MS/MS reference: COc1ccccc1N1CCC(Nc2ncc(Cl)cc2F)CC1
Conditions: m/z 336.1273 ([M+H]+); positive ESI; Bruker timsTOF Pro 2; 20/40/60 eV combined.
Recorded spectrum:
120.0447[127] <C7H6NO+>
121.0531[146]
130.0655[30] <C9H8N+>
133.0524[37]
134.0603[86] <C8H8NO+>
135.0677[33]
136.0760[258] <C8H10NO+>
148.0759[32] <C9H10NO+>
162.0918[128] <C10H12NO+>
174.0918[95] <C11H12NO+>
190.1230[1000] <C12H16NO+>
336.1278[335] <C17H20ClFN3O+>
